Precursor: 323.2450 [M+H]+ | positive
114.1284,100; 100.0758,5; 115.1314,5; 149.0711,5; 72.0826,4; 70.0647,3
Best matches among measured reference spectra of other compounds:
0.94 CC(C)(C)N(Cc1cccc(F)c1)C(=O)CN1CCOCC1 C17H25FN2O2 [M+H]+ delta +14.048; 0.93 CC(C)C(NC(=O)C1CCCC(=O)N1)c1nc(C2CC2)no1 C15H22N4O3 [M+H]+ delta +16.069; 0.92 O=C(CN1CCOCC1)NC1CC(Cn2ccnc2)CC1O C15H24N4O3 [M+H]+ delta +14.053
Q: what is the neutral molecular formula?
C17H30N4O2
MS2 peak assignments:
149.0711 C8H9N2O+; 114.1284 C7H16N+; 100.0758 C5H10NO+; 72.0826 C4H10N+
Structure, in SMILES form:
o1nc(C2CC2)nc1C(NC(=O)C(CC(C)(C)C)NC)C(C)C
Which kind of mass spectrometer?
Bruker timsTOF Pro 2
Collision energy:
60 eV
Collision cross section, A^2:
187.6
